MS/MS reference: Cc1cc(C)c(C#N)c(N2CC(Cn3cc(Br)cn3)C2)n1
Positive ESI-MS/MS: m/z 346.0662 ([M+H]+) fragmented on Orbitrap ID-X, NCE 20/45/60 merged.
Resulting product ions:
strong (>30%): 160.0867 [C9H10N3+] 200.1182 [C12H14N3+] 346.0658 [C15H17BrN5+]
medium (5-30%): 119.0602 [C7H7N2+] 133.0757 [C8H9N2+] 149.0707 198.9865 [C7H8BrN2+]
weak (<5%): 158.9550 [C4H4BrN2+]
